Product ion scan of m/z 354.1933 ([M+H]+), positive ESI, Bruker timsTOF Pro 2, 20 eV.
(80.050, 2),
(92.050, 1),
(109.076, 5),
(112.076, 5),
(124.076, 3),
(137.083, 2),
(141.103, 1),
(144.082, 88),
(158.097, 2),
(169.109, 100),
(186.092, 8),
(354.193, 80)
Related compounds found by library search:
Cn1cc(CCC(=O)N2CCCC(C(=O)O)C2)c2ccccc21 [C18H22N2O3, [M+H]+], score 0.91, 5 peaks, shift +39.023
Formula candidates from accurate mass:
C19H23N5O2 (+2.4 ppm), C15H31NO6S (-3.4 ppm), C11H27N7O4S (+4.2 ppm), C18H27NO6 (+6.2 ppm), C12H28FN7S2 (+8.1 ppm); 33 CHNOPSFCl formulas within 10 ppm
Based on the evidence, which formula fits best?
C19H23N5O2
Ion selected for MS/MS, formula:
C19H24N5O2+
Can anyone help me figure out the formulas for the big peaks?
186.092 C12H12NO+, 169.109 C7H13N4O+, 144.082 C10H10N+, 124.076 C7H10NO+, 112.076 C6H10NO+
From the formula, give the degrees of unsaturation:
11
Write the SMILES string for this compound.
COC1CN(C(=O)CCc2cn(C)c3ccccc23)CC1c1c[nH]nn1
